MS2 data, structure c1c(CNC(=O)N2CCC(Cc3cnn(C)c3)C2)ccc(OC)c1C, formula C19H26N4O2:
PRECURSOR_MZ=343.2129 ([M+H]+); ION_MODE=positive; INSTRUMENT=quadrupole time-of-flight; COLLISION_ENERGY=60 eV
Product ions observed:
79.0551 / 0.09 <C6H7+>
91.0555 / 0.20 <C7H7+>
103.0540 / 0.11 <C8H7+>
105.0674 / 0.04
105.0714 / 0.24 <C8H9+>
107.0615 / 0.07 <C6H7N2+>
119.0504 / 0.09 <C8H7O+>
120.0570 / 0.05
121.0652 / 0.04 <C8H9O+>
135.0810 / 1.00 <C9H11O+>
149.1092 / 0.04 <C9H13N2+>
